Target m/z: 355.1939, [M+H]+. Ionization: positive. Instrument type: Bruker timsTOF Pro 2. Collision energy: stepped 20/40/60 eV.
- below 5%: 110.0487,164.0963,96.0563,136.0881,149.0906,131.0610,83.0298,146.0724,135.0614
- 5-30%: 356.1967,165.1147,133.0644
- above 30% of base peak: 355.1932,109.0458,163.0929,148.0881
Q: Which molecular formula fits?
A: C20H23FN4O
Q: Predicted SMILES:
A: Nc1ccc(C2CCCN2C(=O)C2(c3ccccc3F)CCCC2)nn1
Q: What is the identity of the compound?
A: 6-{1-[1-(2-fluorophenyl)cyclopentanecarbonyl]pyrrolidin-2-yl}pyridazin-3-amine
